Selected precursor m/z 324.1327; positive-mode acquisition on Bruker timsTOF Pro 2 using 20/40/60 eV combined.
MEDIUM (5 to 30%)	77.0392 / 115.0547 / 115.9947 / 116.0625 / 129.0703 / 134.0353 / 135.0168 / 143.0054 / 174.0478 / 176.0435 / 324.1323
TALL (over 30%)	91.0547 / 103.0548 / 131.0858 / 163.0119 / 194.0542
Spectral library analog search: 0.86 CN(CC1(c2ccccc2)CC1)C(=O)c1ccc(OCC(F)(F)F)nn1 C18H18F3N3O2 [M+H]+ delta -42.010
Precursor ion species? [M+H]+
Which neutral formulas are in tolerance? C16H16F3N3O (+2.7 ppm), C11H22F4NO3P (-5.9 ppm), C19H15F2N3 (+6.3 ppm); 43 CHNOPSFCl formulas within 10 ppm
Empirical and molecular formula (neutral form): C16H16F3N3O
Determine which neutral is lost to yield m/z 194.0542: C10H10
Functional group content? amide, benzene ring, imidazole, trifluoromethyl
Structure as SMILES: c1ccccc1C1(CN(C)C(=O)c2nc[nH]c2C(F)(F)F)CC1
Which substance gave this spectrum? N-methyl-N-[(1-phenylcyclopropyl)methyl]-5-(trifluoromethyl)-1H-imidazole-4-carboxamide
